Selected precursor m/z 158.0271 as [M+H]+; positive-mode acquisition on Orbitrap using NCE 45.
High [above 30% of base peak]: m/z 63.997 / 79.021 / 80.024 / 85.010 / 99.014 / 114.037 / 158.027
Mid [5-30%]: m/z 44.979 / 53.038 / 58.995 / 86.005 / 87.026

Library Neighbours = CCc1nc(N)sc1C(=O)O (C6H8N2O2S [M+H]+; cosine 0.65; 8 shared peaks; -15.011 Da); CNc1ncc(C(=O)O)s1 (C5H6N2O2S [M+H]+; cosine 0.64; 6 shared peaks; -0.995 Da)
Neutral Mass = 157.0197
Candidate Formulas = C6H7NO2S (+0.5 ppm), C4HF2N5 (-1.1 ppm)
Formula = C6H7NO2S
Smiles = CCc1ncsc1C(=O)O
